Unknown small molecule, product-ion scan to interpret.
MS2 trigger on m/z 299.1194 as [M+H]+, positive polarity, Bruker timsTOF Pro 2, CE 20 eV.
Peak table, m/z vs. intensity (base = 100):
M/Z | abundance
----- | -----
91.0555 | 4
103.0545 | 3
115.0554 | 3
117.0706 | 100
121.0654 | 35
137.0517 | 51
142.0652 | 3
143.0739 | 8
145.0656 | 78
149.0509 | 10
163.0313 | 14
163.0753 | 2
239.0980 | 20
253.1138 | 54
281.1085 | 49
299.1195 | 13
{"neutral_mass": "298.1118", "precursor_ion": "C17H16FN2O2+", "fragments": "281.1085 C17H14FN2O+, 253.1138 C16H14FN2+, 163.0313 C8H4FN2O+, 149.0509 C8H6FN2+, 137.0517 C7H6FN2+", "neutral_losses": "H2O (water) to 281.1085", "formula": "C17H15FN2O2", "rdbe": "11", "groups": "alcohol; benzene ring; aryl fluoride", "smiles": "OC(Cc1ccccc1)Cc1nc(-c2ccc(F)cc2)no1"}
